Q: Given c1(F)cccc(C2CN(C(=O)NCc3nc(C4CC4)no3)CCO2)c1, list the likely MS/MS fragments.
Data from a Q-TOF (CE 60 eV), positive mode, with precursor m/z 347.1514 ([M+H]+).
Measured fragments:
#Peak m/z,Int.
101.0395,385
103.0553,279
109.0453,999
115.0550,402
121.0456,336
136.0565,321
137.0641,310
146.0451,883
CCS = 183.9
